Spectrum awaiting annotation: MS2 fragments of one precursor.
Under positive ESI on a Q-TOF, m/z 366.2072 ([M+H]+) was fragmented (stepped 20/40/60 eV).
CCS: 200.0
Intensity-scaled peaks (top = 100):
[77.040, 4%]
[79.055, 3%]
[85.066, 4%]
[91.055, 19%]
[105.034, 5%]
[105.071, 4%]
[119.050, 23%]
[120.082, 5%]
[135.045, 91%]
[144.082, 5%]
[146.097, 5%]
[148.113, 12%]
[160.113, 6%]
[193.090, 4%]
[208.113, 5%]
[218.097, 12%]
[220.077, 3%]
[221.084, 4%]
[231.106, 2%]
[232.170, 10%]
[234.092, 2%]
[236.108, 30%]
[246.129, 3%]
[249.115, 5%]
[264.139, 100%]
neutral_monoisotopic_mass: 365.1991
Elemental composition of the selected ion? C23H28NO3+
Note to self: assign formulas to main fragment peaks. 264.139 C18H18NO+, 236.108 C16H14NO+, 135.045 C8H7O2+, 119.050 C8H7O+, 91.055 C7H7+
m/z 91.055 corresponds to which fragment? C7H7+
Mass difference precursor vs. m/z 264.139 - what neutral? C5H10O2
Hallmark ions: 105.034 = benzoyl; 91.055 = benzyl/tropylium
Identify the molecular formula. C23H27NO3
Degree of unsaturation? 11
functional_groups: amide, benzene ring
What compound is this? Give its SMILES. C1Cc2ccc(C)cc2N(C(=O)c2ccccc2COC2CCOCC2)C1
